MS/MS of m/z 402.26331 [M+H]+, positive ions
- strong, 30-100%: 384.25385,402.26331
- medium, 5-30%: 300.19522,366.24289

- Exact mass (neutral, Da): 401.2566
- Which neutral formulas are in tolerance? C24H35NO4 (-1.4 ppm), C15H37FN5O4P (-1.7 ppm), C16H37ClFN5O3 (-2.1 ppm), C17H32FN7O3 (+2.4 ppm), C19H38F3NO2S (-3.7 ppm); 18 CHNOPSFCl formulas within 5 ppm
- Elemental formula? C24H35NO4
- Any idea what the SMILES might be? C1(C)C(C)=CC2C3C4OC(C)(CCC4O)C3CC(=O)C23C(=O)NC(CC(C)C)C13
- Instrument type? Orbitrap ID-X
- Which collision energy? NCE 20
